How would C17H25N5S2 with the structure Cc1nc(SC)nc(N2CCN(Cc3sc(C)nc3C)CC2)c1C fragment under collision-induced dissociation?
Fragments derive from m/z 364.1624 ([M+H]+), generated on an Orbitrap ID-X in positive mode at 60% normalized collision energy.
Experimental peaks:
+++ (over 30%) | 126.0367 [C6H8NS+]
++ (5 to 30%) | 85.0102 210.1056 [C10H16N3S+] 196.0899 [C9H14N3S+] 169.0791 [C8H13N2S+] 81.0695
+ (up to 5%) | 239.1321 [C11H19N4S+] 84.0804 [C5H10N+] 97.0103 [C5H5S+] 44.9791 [CHS+] 155.0632 [C7H11N2S+] 182.0744 [C8H12N3S+]
